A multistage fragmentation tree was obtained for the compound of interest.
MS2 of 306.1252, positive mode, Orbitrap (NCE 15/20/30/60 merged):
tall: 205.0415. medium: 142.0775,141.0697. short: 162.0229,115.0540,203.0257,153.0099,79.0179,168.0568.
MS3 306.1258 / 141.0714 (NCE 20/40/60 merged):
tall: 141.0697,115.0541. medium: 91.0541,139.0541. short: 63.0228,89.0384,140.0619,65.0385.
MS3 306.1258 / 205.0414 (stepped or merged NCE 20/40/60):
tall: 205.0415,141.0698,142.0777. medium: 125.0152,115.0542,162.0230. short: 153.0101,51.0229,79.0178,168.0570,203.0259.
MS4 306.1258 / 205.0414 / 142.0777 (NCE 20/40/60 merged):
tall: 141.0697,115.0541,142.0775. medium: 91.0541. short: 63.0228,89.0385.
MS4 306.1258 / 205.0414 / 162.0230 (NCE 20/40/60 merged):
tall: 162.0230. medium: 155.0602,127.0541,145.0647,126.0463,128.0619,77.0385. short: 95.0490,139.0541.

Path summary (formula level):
C17H21ClNO2+, minus C5H11NO gives C12H10ClO+, minus CClO gives C11H10+
C17H21ClNO2+, minus C5H11NO gives C12H10ClO+, minus C2H3O gives C10H7Cl+
ADDUCT	[M+H]+
FORMULA	C17H20ClNO2
SMILES	c1(-c2cccc(Cl)c2C)ccc(CNCC2CCCO2)o1
